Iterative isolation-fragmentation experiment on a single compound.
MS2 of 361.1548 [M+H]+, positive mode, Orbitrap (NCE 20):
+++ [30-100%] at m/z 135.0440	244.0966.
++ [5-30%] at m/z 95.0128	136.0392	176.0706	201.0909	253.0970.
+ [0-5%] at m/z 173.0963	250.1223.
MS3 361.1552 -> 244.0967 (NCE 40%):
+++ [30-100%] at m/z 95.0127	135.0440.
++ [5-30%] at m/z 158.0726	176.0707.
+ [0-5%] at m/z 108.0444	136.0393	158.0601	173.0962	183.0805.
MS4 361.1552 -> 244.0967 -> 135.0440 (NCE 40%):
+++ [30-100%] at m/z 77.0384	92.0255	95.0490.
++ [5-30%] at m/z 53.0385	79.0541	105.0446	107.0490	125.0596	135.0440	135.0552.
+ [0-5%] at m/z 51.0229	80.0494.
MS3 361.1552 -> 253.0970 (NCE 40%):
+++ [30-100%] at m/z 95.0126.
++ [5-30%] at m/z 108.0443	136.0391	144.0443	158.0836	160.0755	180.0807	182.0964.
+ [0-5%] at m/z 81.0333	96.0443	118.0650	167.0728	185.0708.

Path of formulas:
C22H21N2O3+ -(C8H7N)-> C14H14NO3+
C22H21N2O3+ -(C7H8O)-> C15H13N2O2+
Candidate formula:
C22H20N2O3
Structure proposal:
c1ccc2c(C(CNC(=O)c3ccco3)c3ccc(OC)cc3)c[nH]c2c1
